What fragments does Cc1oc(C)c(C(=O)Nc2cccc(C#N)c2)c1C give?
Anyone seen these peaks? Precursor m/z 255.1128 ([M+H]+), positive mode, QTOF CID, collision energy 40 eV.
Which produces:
abundant [> 30 %]: [137.060 [C8H9O2+]]
less abundant [5–30 %]: [67.054 [C5H7+] / 95.049 [C6H7O+] / 102.034 [C7H4N+] / 109.065 [C7H9O+] / 111.081 [C7H11O+] / 117.045 [C7H5N2+]]
low abundance [≤ 5 %]: [77.038 [C6H5+] / 79.054 [C6H7+] / 81.070 [C6H9+] / 90.034 [C6H4N+] / 93.071 [C7H9+] / 145.040 [C8H5N2O+]]
